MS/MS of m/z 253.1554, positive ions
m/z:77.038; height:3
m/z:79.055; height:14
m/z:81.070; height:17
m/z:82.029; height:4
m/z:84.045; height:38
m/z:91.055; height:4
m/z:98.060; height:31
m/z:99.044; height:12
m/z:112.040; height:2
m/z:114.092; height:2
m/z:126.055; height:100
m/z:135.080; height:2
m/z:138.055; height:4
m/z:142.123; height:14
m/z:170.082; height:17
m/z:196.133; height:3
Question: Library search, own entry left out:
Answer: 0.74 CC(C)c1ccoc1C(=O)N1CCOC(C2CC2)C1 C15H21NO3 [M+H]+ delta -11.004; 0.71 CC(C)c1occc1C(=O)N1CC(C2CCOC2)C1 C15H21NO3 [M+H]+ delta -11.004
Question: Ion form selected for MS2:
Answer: [M+H]+
Question: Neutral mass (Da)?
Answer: 252.1474
Question: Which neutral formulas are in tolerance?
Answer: C13H20N2O3 (+2.9 ppm), C12H25ClO3 (-4.4 ppm), C7H21N6O2P (+7.0 ppm); 10 CHNOPSFCl formulas within 10 ppm
Question: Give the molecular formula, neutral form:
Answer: C13H20N2O3
Question: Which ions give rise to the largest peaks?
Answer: 126.055 C6H8NO2+; 98.060 C5H8NO+; 84.045 C4H6NO+
Question: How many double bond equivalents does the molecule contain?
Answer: 5
Question: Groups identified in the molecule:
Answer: amide; lactam; morpholine
Question: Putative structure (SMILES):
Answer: O=C1CC(C(=O)N2CCOCC2C2CCC2)CN1
Question: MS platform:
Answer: Bruker timsTOF Pro 2
Question: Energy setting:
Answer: 40 eV
